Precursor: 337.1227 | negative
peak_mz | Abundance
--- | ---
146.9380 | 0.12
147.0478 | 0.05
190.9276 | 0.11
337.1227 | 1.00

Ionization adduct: [M-H]-. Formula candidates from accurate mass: C16H22N2O4S (-0.2 ppm), C14H16F2N6O2 (-0.9 ppm), C11H23ClN6O2S (+2.4 ppm); 34 CHNOPSFCl formulas within 5 ppm. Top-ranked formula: C16H22N2O4S. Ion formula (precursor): C16H21N2O4S-. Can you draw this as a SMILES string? CN1CCOc2ccc(NS(=O)(=O)C3CCCCC3)cc2C1=O. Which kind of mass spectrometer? Orbitrap ID-X. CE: NCE 20%.
